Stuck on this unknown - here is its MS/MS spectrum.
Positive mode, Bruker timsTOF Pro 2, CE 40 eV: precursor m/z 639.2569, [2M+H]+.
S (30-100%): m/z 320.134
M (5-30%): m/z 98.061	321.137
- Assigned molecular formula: C12H16F3N5O2
- Putative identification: 2-(1-methyl-5-oxopyrrolidin-2-yl)-N-[3,3,3-trifluoro-2-(1H-1,2,4-triazol-1-yl)propyl]acetamide
- In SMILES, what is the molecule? C1(CC(=O)NCC(n2cncn2)C(F)(F)F)CCC(=O)N1C
